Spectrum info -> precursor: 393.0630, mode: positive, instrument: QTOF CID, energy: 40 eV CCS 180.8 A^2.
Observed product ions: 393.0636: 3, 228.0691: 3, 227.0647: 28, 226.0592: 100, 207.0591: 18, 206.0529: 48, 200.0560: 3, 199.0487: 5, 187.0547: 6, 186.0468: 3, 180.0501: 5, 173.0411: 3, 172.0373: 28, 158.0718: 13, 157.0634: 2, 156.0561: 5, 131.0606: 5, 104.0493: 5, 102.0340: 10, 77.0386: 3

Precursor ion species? [M+H]+
Neutral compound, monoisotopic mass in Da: 392.0555
Formula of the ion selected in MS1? C17H12F3N4O2S+
Major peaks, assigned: 226.0592 C10H7F3N3+; 206.0529 C10H6F2N3+; 158.0718 C9H8N3+; 156.0561 C9H6N3+; 102.0340 C7H4N+
What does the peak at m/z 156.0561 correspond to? C9H6N3+
Determine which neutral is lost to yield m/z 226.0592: C7H5NO2S
Peaks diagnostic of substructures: 77.0386 = phenyl
What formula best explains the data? C17H11F3N4O2S
Index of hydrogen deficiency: 13
Detected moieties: aniline nitrogen, nitrile, sulfonamide, benzene ring, pyrazole, trifluoromethyl
In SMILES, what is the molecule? N#Cc1cccc(S(=O)(=O)Nc2cnn(-c3ccccc3)c2C(F)(F)F)c1
